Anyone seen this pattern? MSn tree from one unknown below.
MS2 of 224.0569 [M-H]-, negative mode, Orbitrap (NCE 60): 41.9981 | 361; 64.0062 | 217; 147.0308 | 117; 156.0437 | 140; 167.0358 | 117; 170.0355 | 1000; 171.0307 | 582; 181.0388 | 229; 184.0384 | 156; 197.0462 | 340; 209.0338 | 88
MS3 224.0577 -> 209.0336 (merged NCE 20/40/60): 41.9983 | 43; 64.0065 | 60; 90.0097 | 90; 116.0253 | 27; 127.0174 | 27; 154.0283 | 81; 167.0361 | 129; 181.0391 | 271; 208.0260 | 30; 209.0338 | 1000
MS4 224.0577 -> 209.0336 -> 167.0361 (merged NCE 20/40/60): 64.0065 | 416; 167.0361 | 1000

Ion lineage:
C11H6N5O- -(CH3)-> C10H3N5O- -(CNO)-> C9H3N4-
Write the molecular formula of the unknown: C11H7N5O. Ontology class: Pyridines and derivatives / Pyrazolylpyridines. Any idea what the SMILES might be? c12cccnc1n1nc(C)c(C#N)c1[nH]c2=O. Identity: KDM4D-IN-1.
